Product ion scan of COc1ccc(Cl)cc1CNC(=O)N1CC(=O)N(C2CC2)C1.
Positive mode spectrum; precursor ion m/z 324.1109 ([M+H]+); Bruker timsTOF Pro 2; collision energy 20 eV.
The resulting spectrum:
125.0158 17 C7H6Cl+
127.0877 9 C6H11N2O+
153.0655 4 C7H9N2O2+
153.0809 3
155.0269 100 C8H8ClO+
255.0377 3
255.0521 16 C11H12ClN2O3+
